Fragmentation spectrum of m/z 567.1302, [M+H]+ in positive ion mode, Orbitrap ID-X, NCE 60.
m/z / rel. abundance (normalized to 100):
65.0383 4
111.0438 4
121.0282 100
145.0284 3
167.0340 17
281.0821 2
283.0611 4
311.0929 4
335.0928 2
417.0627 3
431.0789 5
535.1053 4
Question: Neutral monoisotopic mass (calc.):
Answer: 566.1213
Question: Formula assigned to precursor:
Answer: C32H23O10+
Question: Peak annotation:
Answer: 535.1053 C31H19O9+, 431.0789 C24H15O8+, 65.0383 C5H5+
Question: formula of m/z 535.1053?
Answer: C31H19O9+
Question: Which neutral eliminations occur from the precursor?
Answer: CH4O (methanol) to 535.1053
Question: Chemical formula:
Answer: C32H22O10
Question: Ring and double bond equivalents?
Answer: 22
Question: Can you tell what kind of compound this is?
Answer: Phenylpropanoids and polyketides > Flavonoids > Biflavonoids and polyflavonoids
Question: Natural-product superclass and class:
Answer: Shikimates and Phenylpropanoids > Flavonoids
Question: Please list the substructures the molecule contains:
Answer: phenol; methoxy; benzene ring
Question: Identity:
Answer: Ginkgetin
Question: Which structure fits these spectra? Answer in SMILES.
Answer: c1cc(OC)c(-c2c(O)cc(O)c3c(=O)cc(-c4ccc(O)cc4)oc23)cc1-c1cc(=O)c2c(O)cc(OC)cc2o1
